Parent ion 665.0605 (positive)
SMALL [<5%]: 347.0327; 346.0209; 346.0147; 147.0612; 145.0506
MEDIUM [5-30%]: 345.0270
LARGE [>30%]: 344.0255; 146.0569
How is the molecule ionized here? [2M+Na]+
What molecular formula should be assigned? C12H11N5O2S2
State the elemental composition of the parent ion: C24H22N10NaO4S4+
Give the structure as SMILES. O=S(=O)(c1cnc2ccsc2c1)N1CCCn2ncnc21
Which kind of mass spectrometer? Bruker timsTOF Pro 2
Which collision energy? 60 eV
CCS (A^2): 242.9
